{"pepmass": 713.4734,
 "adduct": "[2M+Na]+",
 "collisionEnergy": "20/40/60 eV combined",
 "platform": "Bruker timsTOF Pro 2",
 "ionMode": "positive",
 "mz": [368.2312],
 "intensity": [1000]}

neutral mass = 345.2416
formula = C20H31N3O2
precursor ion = C40H62N6NaO4+
smiles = CC(=O)N1CCCN(C(=O)NCC(C)(C)c2ccc(C)cc2C)CC1
